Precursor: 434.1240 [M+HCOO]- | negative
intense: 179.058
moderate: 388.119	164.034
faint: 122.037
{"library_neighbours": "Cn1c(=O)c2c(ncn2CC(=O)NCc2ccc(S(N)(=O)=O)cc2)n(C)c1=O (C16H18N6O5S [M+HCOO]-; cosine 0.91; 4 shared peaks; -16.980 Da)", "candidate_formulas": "C18H20ClN5O3 (+0.8 ppm), C14H24ClF3N3O2P (+2.9 ppm), C16H17ClFN9 (-5.5 ppm), C17H17F2N7S (+6.1 ppm), C21H24FNOS2 (-6.5 ppm); 118 CHNOPSFCl formulas within 10 ppm", "formula": "C18H20ClN5O3", "precursor_ion": "C19H21ClN5O5-", "smiles": "Cn1c(=O)c2c(ncn2CCCC(=O)NCc2cccc(Cl)c2)n(C)c1=O", "instrument": "Bruker timsTOF Pro 2", "collision_energy": "20/40/60 eV combined", "ccs": "204.3"}
